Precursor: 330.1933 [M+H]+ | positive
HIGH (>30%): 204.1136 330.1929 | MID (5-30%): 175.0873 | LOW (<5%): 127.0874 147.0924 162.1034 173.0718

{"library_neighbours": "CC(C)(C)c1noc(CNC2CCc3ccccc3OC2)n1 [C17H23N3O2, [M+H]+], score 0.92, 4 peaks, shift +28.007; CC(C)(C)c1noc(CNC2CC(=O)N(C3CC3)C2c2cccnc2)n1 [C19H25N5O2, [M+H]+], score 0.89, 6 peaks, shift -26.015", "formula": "C17H23N5O2", "precursor_ion": "C17H24N5O2+", "groups": "lactam; secondary amine; pyridine", "smiles": "CN1C(=O)CC(NCc2nc(C(C)(C)C)no2)C1c1cccnc1", "instrument": "Bruker timsTOF Pro 2", "collision_energy": "20 eV", "ccs": "182.5"}
